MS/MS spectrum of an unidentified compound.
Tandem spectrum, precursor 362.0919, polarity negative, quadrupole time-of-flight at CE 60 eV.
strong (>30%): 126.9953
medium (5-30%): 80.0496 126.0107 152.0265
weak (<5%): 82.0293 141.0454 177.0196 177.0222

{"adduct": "[M-H]-", "neutral_mass": "363.0986", "precursor_ion": "C17H17ClN3O4-", "fragments": "126.9953 C6H4ClO-; 80.0496 C5H6N-", "formula": "C17H18ClN3O4", "rdbe": "10", "groups": "alcohol, urea, benzene ring, pyridine, pyrrolidine, aryl chloride", "smiles": "O=C(Nc1ccnc(Oc2ccccc2Cl)c1)N1CC(O)CC1CO"}
